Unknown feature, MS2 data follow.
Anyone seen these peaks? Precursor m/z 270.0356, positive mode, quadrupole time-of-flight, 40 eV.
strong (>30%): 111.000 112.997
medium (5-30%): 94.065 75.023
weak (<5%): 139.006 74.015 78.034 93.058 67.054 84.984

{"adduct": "[M+H-H2O]+", "formula": "C12H14ClNO3S", "smiles": "O=S(=O)(c1cccc(Cl)c1)N1CC(O)C2(CC2)C1"}
